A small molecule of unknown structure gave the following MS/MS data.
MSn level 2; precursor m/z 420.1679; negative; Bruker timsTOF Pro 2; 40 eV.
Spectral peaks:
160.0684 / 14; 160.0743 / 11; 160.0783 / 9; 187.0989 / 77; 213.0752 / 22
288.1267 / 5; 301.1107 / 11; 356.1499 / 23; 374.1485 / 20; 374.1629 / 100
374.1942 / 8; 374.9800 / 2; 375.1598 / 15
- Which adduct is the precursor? [M+HCOO]-
- What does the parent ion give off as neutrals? CH2O2 (formic acid from the adduct) to 374.1629
- Anyone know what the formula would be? C21H21N5O2
- double_bond_equivalents: 14
- Identify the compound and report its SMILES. CCc1n[nH]c(-c2ccccc2NC(=O)c2ccc(NC(=O)C3CC3)cc2)n1
- Proposed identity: 4-cyclopropaneamido-N-[2-(3-ethyl-1H-1,2,4-triazol-5-yl)phenyl]benzamide
